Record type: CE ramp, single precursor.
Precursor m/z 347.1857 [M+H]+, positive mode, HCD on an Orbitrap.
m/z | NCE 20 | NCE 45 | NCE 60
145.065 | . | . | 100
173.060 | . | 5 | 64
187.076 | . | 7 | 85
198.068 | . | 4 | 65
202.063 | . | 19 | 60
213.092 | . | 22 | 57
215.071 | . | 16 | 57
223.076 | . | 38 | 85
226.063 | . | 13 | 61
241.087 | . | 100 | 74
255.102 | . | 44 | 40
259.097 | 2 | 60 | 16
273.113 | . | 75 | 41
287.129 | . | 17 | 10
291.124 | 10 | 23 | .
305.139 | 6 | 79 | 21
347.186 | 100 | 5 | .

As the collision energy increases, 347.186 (C20H27O5+) gives way to 145.065 (C10H9O+) as the dominant ion.
1. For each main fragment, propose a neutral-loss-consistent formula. 305.139 C17H21O5+, 287.129 C17H19O4+, 273.113 C16H17O4+, 259.097 C15H15O4+, 255.102 C16H15O3+, 241.087 C15H13O3+, 226.063 C14H10O3+, 223.076 C15H11O2+
2. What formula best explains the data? C20H26O5
3. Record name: Swietenocoumarin I
4. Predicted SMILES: C=CC(C)(C)c1cc2cc(CC(O)C(C)(C)O)c(OC)cc2oc1=O
